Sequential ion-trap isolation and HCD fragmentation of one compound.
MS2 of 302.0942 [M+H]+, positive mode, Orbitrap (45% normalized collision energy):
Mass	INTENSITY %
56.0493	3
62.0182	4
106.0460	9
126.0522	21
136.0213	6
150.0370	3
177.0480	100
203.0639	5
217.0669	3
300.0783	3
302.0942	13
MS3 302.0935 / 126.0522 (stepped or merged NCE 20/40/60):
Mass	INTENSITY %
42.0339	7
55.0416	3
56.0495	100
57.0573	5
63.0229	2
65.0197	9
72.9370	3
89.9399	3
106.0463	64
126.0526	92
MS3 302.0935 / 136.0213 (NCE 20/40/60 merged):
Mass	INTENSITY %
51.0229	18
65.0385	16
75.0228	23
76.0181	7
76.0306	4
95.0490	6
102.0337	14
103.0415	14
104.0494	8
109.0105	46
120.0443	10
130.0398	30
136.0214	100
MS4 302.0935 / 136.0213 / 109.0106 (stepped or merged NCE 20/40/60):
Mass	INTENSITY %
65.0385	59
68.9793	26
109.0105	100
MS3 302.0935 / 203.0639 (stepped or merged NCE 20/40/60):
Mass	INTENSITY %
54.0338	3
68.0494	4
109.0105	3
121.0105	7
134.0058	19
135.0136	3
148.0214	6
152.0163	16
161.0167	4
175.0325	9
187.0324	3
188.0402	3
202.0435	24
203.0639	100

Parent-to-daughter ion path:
C13H15F3N3S+, minus C9H8N2S gives C4H7F3N+
C13H15F3N3S+, minus C6H9F3N2 gives C7H6NS+, minus CHN gives C6H5S+
C13H15F3N3S+, minus C2H4F3N gives C11H11N2S+
{"formula": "C13H14F3N3S", "smiles": "FC(F)(F)CN1CCN(c2nsc3ccccc23)CC1"}
